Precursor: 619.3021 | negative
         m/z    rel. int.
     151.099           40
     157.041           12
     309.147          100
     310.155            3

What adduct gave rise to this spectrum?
[2M-H]-
Write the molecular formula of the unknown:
C16H18N6O
Precursor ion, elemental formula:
C32H35N12O2-
Major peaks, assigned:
309.147 C16H17N6O-, 157.041 C9H5N2O-, 151.099 C7H11N4-
Functional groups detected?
amide, benzene ring, piperidine, pyrazole
Give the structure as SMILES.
O=C(Cc1n[nH]c2ccccc12)N1CCCC(c2nnc[nH]2)C1
So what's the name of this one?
2-(1H-indazol-3-yl)-1-[3-(4H-1,2,4-triazol-3-yl)piperidin-1-yl]ethan-1-one
Instrument:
Bruker timsTOF Pro 2
Energy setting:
stepped 20/40/60 eV
CCS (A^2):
236.9
